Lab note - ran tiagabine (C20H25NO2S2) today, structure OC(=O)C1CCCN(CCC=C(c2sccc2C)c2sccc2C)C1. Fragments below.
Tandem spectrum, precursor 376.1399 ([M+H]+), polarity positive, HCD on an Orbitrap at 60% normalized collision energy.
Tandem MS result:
| m/z | rel. int. |
|---|---|
| 111.0259 | 100 |
| 149.0416 | 38 |
| 115.0538 | 31 |
| 125.0415 | 29 |
| 123.0259 | 23 |
| 134.0181 | 16 |
| 199.0572 | 12 |
| 198.0495 | 10 |
